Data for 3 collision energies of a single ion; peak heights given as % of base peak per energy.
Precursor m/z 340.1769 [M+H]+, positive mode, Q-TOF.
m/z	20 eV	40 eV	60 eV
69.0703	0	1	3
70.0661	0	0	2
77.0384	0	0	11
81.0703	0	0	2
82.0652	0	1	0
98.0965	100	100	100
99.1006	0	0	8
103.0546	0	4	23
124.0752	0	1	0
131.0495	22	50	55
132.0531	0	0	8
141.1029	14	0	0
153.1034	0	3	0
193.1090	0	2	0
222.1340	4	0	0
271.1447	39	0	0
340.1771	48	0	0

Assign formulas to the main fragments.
271.1447 C16H19N2O2+; 141.1029 C7H13N2O+; 131.0495 C9H7O+; 103.0546 C8H7+; 98.0965 C6H12N+; 77.0384 C6H5+
Provide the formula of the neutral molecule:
C18H21N5O2
Top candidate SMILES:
O=C(NCc1coc2ccccc12)N1CCC(Cn2cnnc2)CC1
Structure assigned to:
N-[(1-benzofuran-3-yl)methyl]-4-[(4H-1,2,4-triazol-4-yl)methyl]piperidine-1-carboxamide
